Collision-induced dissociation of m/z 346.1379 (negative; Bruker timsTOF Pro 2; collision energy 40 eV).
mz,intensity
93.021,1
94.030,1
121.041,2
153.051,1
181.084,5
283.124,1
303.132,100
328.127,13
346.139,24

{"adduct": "[M-H]-", "neutral_mass": "347.1445", "formula": "C18H19F2N3O2", "rdbe": "10", "groups": "amide, benzene ring, piperidine, aryl fluoride", "smiles": "NC(=O)c1cc(C(=O)N2CCC(Cc3ccc(F)c(F)c3)CC2)c[nH]1"}
